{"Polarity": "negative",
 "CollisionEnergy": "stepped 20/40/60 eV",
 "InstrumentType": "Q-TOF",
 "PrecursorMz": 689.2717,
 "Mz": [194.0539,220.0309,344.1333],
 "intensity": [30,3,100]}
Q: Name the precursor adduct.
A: [2M-H]-
Q: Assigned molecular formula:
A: C17H17F2N5O
Q: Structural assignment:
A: Cc1nn(C)c(C)c1CC(=O)Nc1cc(-c2c(F)cccc2F)[nH]n1
Q: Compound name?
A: N-[5-(2,6-difluorophenyl)-1H-pyrazol-3-yl]-2-(1,3,5-trimethyl-1H-pyrazol-4-yl)acetamide
